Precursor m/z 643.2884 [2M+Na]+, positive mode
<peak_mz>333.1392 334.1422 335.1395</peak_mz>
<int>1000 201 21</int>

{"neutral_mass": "310.1493", "formula": "C16H20F2N2O2", "instrument": "Bruker timsTOF Pro 2", "collision_energy": "40 eV", "ccs": "255.7"}
